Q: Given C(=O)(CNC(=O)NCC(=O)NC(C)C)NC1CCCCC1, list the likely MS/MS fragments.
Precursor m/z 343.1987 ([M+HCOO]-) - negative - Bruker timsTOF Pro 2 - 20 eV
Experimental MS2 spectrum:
115.087 4 C5H11N2O-
141.067 19 C6H9N2O2-
155.119 9 C8H15N2O-
181.098 19 C9H13N2O2-
297.193 100 C14H25N4O3-
